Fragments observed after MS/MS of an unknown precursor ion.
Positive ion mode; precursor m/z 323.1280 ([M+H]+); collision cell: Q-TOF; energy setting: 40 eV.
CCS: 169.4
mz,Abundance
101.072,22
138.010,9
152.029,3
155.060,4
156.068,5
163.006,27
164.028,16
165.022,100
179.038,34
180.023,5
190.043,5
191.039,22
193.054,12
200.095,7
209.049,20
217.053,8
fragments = 209.049 C10H10ClN2O+, 193.054 C10H10ClN2+, 191.039 C10H8ClN2+, 179.038 C9H8ClN2+, 165.022 C8H6ClN2+, 164.028 C9H7ClN+, 163.006 C8H4ClN2+, 101.072 C4H9N2O+
formula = C15H19ClN4O2
rdbe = 8
name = 2-({[4-(2-chloro-6-cyanophenyl)morpholin-2-yl]methyl}(methyl)amino)acetamide
smiles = CN(CC(N)=O)CC1CN(c2c(Cl)cccc2C#N)CCO1
